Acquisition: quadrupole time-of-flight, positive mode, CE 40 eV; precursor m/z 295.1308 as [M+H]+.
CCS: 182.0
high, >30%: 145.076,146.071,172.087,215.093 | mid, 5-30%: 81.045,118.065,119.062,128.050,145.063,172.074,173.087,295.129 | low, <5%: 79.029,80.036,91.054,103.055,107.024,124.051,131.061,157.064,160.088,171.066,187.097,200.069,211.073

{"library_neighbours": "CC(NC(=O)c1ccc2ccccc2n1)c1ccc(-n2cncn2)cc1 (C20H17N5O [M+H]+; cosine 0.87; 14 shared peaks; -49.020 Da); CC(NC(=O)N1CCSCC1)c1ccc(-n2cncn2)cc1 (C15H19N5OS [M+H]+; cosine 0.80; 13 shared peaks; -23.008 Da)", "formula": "C15H14N6O", "precursor_ion": "C15H15N6O+", "diagnostic_ions": "91.054 = benzyl/tropylium", "smiles": "c1ncn(-c2ccc(C(C)NC(=O)c3cnccn3)cc2)n1"}
